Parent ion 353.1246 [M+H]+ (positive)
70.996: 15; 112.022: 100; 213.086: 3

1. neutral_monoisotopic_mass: 352.1169
2. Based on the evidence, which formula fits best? C16H18F2N4OS
3. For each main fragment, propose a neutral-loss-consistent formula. 112.022 C5H6NS+
4. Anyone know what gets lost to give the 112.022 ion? C11H13F2N3O
5. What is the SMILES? Cc1nc(CN2CC(F)CC2CNC(=O)c2ccncc2F)cs1
6. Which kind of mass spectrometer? Bruker timsTOF Pro 2
7. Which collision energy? 40 eV
8. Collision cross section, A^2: 178.2
